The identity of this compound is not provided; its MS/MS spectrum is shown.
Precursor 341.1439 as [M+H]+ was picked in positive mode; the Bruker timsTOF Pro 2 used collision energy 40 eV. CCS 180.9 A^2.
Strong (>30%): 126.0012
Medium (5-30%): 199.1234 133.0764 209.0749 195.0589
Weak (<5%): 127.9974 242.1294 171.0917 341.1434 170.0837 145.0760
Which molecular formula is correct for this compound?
C18H20N4OS
Candidate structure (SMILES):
Cc1nc(C(=O)N2CCCCC2c2nc3ccccc3n2C)cs1
